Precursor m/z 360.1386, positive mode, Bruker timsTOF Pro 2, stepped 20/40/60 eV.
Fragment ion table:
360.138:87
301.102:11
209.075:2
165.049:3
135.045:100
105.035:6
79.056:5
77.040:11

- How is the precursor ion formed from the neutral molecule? [M+H]+
- Which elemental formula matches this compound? C18H21N3O3S
- Can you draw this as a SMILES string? CC(=O)NC1(c2nc(C)cs2)CCN(Cc2cccc3c2OCO3)C1
